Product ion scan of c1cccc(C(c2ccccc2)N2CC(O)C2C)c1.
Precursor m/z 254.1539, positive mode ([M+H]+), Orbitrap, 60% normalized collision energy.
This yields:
(141.0699, 2) (C11H9+); (152.0621, 66); (165.0700, 64) (C13H9+); (166.0779, 23) (C13H10+); (167.0856, 100) (C13H11+); (169.0650, 3)
